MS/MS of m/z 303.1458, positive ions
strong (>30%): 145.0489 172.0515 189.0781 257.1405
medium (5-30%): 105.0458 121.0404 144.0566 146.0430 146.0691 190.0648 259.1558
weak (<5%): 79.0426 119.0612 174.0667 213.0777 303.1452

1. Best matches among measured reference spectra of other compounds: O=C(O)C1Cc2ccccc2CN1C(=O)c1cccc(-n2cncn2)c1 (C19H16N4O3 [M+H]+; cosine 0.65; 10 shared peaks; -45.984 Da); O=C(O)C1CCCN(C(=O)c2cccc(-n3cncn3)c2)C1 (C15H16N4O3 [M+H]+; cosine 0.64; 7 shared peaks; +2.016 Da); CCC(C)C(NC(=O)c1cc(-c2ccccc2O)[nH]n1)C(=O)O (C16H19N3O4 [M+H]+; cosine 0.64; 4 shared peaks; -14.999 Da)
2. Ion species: [M+H]+
3. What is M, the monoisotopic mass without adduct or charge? 302.1379
4. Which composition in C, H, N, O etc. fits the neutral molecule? C15H18N4O3
5. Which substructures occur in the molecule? carboxylic acid, amide, pyridine, pyrazole
6. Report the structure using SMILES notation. CCC(C)C(NC(=O)c1cnn(-c2cccnc2)c1)C(=O)O
7. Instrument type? Bruker timsTOF Pro 2
8. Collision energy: 40 eV
9. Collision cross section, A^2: 185.7
